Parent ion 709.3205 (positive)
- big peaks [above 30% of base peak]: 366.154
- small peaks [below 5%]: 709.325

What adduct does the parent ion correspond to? [2M+Na]+. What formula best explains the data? C17H21N5O3. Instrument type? Bruker timsTOF Pro 2. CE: 20 eV. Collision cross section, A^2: 255.8.
